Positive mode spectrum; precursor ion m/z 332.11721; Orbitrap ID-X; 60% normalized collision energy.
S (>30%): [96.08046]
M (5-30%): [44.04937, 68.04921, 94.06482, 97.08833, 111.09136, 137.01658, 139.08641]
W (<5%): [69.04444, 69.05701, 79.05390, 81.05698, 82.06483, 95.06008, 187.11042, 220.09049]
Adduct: [M+H]+
Formula: C15H17N5O2S
Smiles: Cc1noc(C2CCCCN2Cc2nc(-c3cccs3)no2)n1
Name: 2-(3-METHYL-1,2,4-OXADIAZOL-5-YL)-1-{[3-(THIOPHEN-2-YL)-1,2,4-OXADIAZOL-5-YL]METHYL}PIPERIDINE
